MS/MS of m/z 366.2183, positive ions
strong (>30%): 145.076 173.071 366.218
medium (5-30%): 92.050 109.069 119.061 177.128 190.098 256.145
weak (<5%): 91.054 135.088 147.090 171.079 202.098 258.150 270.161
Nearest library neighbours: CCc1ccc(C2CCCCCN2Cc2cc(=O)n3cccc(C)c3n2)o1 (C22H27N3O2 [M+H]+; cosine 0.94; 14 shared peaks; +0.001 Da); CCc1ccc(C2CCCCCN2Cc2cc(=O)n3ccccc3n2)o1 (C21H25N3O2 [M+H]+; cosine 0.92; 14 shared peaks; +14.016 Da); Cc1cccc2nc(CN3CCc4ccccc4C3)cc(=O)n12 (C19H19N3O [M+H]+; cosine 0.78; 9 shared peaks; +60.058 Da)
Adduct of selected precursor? [M+H]+
So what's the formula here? C22H27N3O2
Interpreted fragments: 177.128 C12H17O+, 173.071 C10H9N2O+, 145.076 C9H9N2+
What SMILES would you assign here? C1CCCC(c2ccc(CC)o2)N(Cc2cc(=O)n3ccc(C)cc3n2)C1
Instrument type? Bruker timsTOF Pro 2
Which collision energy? 20/40/60 eV combined
CCS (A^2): 190.3
